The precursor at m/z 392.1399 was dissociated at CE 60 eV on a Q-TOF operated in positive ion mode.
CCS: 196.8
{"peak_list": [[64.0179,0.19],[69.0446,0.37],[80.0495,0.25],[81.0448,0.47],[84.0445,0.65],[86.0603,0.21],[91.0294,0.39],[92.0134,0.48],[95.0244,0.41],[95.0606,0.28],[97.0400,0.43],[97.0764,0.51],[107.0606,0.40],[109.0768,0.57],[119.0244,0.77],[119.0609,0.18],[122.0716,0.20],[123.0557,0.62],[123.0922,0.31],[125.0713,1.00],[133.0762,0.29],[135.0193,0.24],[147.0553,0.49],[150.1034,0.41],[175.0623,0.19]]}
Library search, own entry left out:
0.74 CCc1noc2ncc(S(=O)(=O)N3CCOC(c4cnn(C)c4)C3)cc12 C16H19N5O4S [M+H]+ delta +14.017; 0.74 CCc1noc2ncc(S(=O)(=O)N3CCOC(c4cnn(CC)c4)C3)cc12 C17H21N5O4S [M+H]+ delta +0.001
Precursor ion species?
[M+H]+
Mass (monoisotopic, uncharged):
391.1314
What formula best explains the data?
C17H21N5O4S
Assign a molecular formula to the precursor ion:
C17H22N5O4S+
MS2 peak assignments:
147.0553 C8H7N2O+; 125.0713 C6H9N2O+; 123.0557 C6H7N2O+; 119.0244 C6H3N2O+; 109.0768 C6H9N2+; 97.0764 C5H9N2+; 92.0134 C5H2NO+; 84.0445 C4H6NO+
Neutral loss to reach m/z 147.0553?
C9H15N3O3S
Key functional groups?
sulfonamide; pyridine; pyrazole
Give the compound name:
3-ethyl-N-[(2R,3S)-2-(1-ethyl-1H-pyrazol-4-yl)oxolan-3-yl]-[1,2]oxazolo[5,4-b]pyridine-5-sulfonamide
Best-matching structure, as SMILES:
CCc1noc2ncc(S(=O)(=O)NC3CCOC3c3cnn(CC)c3)cc12
